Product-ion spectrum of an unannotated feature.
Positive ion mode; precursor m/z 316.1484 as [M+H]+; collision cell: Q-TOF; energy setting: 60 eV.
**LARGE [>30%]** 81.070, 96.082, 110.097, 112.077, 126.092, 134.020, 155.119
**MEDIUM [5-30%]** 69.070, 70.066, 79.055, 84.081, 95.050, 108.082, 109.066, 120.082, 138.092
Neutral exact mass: 315.1405
Proposed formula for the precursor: C17H22N3OS+
What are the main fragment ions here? 155.119 C8H15N2O+, 126.092 C7H12NO+, 112.077 C6H10NO+, 96.082 C6H10N+, 81.070 C6H9+
Which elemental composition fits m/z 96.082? C6H10N+
For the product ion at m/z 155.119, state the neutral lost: C9H7NS
Any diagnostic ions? 84.081 = tetrahydropyridinium (piperidine type)
Neutral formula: C17H21N3OS
Calc. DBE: 9
What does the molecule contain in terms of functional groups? amide, tertiary amine, benzene ring, piperidine, thiazole
Elucidated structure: NC(=O)CC1CCCN(Cc2nc(-c3ccccc3)cs2)C1
